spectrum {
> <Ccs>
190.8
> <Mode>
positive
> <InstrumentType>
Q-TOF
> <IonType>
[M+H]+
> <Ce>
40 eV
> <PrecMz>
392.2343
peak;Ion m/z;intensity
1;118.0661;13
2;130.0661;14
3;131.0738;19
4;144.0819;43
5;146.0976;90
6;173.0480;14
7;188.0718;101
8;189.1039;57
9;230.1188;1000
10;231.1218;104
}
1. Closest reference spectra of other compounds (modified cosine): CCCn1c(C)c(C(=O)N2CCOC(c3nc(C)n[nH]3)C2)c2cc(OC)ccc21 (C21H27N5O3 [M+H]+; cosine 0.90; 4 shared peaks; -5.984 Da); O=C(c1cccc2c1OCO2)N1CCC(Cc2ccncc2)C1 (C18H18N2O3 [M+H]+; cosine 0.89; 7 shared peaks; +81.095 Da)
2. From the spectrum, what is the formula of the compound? C24H29N3O2
3. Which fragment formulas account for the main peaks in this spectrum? 230.1188 C14H16NO2+, 188.0718 C11H10NO2+, 146.0976 C10H12N+
4. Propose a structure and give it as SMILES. CCCn1c(C)c(C(=O)N2CCC(c3ccncc3)CC2)c2cc(OC)ccc21
